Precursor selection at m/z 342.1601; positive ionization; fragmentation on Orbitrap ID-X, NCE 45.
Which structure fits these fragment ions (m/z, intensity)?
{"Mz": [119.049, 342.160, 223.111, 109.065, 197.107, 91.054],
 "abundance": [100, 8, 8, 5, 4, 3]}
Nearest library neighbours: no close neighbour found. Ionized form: [M+H]+. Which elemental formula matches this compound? C22H19N3O. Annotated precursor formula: C22H20N3O+. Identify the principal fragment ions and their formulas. 119.049 C8H7O+. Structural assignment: Cc1cccc(C(=O)Nc2c(-c3ccccc3)nc3cc(C)ccn23)c1.
